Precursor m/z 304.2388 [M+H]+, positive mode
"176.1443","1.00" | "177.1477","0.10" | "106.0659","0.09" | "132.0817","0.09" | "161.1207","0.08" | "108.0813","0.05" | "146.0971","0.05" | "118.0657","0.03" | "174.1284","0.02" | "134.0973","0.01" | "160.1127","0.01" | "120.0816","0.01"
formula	C18H29N3O
smiles	CC(C)C(C)Nc1ccccc1CN1CCCC(C(N)=O)C1
instrument	Bruker timsTOF Pro 2
collision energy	40 eV
ccs	171.0
